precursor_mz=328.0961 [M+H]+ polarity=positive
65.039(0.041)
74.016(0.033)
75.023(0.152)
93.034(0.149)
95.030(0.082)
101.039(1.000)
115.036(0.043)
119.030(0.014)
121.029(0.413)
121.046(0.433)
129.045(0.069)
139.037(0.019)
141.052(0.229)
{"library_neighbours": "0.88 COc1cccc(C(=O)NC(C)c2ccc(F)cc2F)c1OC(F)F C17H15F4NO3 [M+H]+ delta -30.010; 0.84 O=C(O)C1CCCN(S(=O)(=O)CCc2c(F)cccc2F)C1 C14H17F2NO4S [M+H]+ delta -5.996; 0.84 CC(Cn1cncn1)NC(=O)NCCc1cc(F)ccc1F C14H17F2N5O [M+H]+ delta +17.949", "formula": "C16H13F4NO2", "fragments": "121.029 C7H5O2+; 75.023 C6H3+; 74.016 C6H2+; 65.039 C5H5+", "rdbe": "9", "groups": "amide, benzene ring, aryl fluoride", "smiles": "FC(F)Oc1ccccc1C(=O)NC(C)c1ccc(F)cc1F", "instrument": "Bruker timsTOF Pro 2", "collision_energy": "60 eV", "ccs": "167.3"}
